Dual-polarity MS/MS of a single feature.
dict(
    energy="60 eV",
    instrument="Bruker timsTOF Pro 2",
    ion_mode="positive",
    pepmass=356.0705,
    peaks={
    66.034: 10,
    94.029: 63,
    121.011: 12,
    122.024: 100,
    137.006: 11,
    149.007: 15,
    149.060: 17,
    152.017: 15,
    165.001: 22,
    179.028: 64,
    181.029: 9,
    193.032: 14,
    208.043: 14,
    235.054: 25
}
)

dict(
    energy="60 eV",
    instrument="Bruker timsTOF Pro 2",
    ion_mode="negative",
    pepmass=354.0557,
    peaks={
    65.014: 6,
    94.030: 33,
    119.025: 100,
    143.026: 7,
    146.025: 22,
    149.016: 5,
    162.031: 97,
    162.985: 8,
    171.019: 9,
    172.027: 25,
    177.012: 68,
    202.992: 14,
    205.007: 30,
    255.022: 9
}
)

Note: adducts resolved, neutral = 355.0632 from 356.0705 as [M+H]+; 355.0630 from 354.0557 as [M-H]-.
1. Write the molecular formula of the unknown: C17H13N3O4S
2. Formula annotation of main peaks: from the [M-H]- precursor, 205.007 C9H5N2O2S-; 202.992 C9H3N2O2S-; 177.012 C8H5N2OS-; 119.025 C6H3N2O-; 94.030 C5H4NO-
3. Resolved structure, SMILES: O=C(Nc1nc(-c2ccc3c(c2)OCCO3)cs1)c1ccc(=O)[nH]c1
